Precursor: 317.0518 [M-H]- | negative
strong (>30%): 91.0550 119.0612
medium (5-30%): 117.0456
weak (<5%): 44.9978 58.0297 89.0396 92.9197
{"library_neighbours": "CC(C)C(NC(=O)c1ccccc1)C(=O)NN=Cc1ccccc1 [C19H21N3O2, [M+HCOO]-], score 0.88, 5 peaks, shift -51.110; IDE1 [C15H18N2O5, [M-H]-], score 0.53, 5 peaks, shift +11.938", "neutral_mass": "318.0594", "formula": "C16H15ClN2OS", "rdbe": "10", "smiles": "N(=Cc1ccccc1)NC(=O)CSCc1ccc(Cl)cc1", "instrument": "Orbitrap ID-X", "collision_energy": "60% (normalized)"}
